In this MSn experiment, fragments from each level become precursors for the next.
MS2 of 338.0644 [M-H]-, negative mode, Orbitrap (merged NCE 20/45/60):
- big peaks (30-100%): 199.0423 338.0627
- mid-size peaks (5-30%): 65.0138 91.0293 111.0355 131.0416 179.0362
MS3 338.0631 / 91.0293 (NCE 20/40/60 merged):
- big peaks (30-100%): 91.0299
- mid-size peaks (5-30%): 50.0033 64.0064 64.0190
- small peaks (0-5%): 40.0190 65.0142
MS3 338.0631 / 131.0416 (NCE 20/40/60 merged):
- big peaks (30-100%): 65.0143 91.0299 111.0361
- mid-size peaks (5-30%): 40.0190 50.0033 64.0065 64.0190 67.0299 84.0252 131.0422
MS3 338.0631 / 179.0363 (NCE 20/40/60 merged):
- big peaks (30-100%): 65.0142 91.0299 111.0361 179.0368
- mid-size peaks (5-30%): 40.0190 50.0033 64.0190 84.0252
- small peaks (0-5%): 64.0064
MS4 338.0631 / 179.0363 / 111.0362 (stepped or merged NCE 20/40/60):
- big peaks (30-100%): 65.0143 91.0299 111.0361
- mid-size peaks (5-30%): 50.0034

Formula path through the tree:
C12H10F2N7OS-, minus C7H7F2N5OS gives C5H3N2-
- Molecular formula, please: C12H11F2N7OS
- Structure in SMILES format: Cn1cc(-c2nsc(NC(=O)c3ccn(CC(F)F)n3)n2)cn1
